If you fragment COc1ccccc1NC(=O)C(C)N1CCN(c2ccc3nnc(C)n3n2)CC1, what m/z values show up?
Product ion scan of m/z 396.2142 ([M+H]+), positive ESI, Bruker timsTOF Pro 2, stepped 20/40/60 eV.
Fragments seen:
- 396.215 (100)
- 313.166 (3)
- 245.151 (42)
- 218.129 (3)
- 216.113 (5)
- 204.125 (5)
- 202.109 (10)
- 190.108 (3)
- 178.109 (3)
- 176.093 (10)
- 162.078 (7)
- 136.087 (5)
- 135.067 (11)
- 121.076 (3)
- 111.093 (6)
- 99.092 (2)
- 84.081 (2)
- 84.068 (3)
- 83.061 (3)
- 70.065 (2)
Collision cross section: 190.1
